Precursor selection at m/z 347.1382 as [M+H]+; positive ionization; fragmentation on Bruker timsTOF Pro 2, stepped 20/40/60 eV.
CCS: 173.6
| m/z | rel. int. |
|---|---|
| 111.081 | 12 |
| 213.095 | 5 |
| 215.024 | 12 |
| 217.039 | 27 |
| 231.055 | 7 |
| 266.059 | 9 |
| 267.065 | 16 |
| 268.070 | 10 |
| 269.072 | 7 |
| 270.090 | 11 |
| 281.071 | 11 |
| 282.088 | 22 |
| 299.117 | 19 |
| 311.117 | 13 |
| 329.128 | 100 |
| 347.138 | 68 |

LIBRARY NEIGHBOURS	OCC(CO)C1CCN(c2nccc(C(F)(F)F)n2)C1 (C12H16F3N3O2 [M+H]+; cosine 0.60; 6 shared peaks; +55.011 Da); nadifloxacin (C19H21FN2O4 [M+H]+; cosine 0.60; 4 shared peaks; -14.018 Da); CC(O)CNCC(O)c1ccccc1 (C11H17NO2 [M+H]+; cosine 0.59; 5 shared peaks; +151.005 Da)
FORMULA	C16H18F4N2O2
PRECURSOR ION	C16H19F4N2O2+
GROUPS	alcohol, aniline nitrogen, nitrile, benzene ring, pyrrolidine, trifluoromethyl, aryl fluoride
SMILES	CC1(CO)CN(c2cc(C(F)(F)F)c(F)cc2C#N)CC1(C)CO
